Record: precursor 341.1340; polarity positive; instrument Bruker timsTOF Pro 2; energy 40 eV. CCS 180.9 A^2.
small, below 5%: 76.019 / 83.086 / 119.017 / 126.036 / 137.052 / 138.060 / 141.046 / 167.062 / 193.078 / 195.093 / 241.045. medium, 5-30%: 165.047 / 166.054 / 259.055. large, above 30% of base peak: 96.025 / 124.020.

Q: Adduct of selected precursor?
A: [M+H]+
Q: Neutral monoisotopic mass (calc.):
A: 340.1257
Q: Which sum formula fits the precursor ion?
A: C16H22FN2O3S+
Q: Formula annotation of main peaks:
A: 259.055 C10H12FN2O3S+, 167.062 C8H8FN2O+, 165.047 C8H6FN2O+, 124.020 C6H3FNO+, 96.025 C5H3FN+
Q: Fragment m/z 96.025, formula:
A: C5H3FN+
Q: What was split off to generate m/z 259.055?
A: C6H10
Q: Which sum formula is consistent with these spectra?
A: C16H21FN2O3S
Q: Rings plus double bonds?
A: 7
Q: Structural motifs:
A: amide, pyridine, aryl fluoride
Q: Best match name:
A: N-cyclohexyl-N-(1,1-dioxo-1lambda6-thiolan-3-yl)-5-fluoropyridine-3-carboxamide
Q: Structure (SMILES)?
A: O=C(c1cncc(F)c1)N(C1CCCCC1)C1CCS(=O)(=O)C1
